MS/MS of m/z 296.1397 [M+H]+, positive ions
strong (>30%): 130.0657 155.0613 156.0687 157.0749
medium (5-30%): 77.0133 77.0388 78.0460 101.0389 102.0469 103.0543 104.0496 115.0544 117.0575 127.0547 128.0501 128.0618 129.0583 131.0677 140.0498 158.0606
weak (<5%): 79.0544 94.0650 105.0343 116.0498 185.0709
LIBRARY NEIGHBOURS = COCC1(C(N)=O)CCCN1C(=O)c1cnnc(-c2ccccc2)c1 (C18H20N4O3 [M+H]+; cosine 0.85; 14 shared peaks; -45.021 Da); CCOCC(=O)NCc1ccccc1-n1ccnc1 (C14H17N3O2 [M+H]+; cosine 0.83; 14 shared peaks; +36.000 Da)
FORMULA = C17H17N3O2
DIAGNOSTIC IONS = 77.0388 = phenyl
SMILES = O=C(c1cnnc(-c2ccccc2)c1)N1CC(O)C2(CC2)C1
NAME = 5-(6-phenylpyridazine-4-carbonyl)-5-azaspiro[2.4]heptan-7-ol
INSTRUMENT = Bruker timsTOF Pro 2
COLLISION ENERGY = 60 eV
CCS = 174.9
